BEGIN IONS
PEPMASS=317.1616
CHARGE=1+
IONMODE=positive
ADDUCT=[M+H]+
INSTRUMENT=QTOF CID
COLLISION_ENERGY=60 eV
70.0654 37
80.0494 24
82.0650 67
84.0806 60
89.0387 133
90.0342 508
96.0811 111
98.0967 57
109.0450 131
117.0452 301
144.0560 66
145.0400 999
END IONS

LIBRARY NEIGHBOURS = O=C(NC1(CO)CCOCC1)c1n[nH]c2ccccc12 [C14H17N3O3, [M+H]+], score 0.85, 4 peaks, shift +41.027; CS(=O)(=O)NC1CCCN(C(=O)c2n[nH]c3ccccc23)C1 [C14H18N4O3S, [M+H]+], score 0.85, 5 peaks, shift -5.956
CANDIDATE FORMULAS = C8H22ClFN8O2 (+1.6 ppm), C16H20N4O3 (+2.5 ppm), C13H27ClF2N2S (-2.6 ppm), C14H17FN8 (-5.4 ppm), C9H25FN6OS2 (+8.8 ppm); 36 CHNOPSFCl formulas within 10 ppm
FORMULA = C16H20N4O3
FRAGMENTS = 145.0400 C8H5N2O+, 144.0560 C8H6N3+, 117.0452 C7H5N2+, 98.0967 C6H12N+, 96.0811 C6H10N+, 90.0342 C6H4N+, 84.0806 C5H10N+, 82.0650 C5H8N+
DIAGNOSTIC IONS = 84.0806 = tetrahydropyridinium (piperidine type)
RDBE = 9
SMILES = COCC(=O)N1CCC(NC(=O)c2n[nH]c3ccccc23)CC1
